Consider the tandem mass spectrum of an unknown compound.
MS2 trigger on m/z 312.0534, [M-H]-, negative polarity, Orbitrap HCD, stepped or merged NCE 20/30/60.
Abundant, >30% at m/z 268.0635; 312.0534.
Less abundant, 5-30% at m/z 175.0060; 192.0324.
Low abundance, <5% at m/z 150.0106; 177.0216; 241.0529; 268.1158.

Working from [M-H]-: M = 312.0534 + 1.0073 = 313.0607 Da.
Of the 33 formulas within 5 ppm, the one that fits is C16H12ClN3O2 (-3.6 ppm, RDBE 12).
Assigned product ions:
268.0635 C15H11ClN3-, loss of carbon dioxide (CO2)
192.0324 C9H7ClN3-, loss of C7H4O2
175.0060 C9H4ClN2-, loss of C7H7NO2
Likely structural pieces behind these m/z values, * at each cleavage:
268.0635 *c1ccc(-n2ncc(-c3ccc(Cl)cc3)c2N)cc1
192.0324 *n1ncc(-c2ccc(Cl)cc2)c1N
175.0060 *c1c(-c2ccc(Cl)cc2)cnn1*
Matched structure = 4-[5-amino-4-(4-chlorophenyl)-1H-pyrazol-1-yl]benzoic acid, C16H12ClN3O2, C(=O)(O)c1ccc(-n2ncc(-c3ccc(Cl)cc3)c2N)cc1
A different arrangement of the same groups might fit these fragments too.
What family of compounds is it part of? Organoheterocyclic compounds > Azoles > Pyrazoles
